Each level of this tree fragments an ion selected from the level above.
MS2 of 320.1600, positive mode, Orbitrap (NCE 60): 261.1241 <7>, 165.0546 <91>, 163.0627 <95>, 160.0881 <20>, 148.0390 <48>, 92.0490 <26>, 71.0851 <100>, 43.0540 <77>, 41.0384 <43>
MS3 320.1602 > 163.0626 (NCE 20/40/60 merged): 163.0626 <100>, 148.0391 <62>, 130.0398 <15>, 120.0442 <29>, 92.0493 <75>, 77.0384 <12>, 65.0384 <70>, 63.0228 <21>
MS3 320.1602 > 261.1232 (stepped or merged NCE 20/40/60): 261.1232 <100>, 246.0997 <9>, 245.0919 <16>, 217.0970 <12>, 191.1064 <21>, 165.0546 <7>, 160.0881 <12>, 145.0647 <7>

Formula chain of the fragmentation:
C16H22N3O4+ -(C2H5NO)-> C14H17N2O3+
{"adduct": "[M+H]+", "formula": "C16H21N3O4", "smiles": "CCC(CC)C(=O)Nc1nonc1-c1ccc(OC)c(OC)c1"}
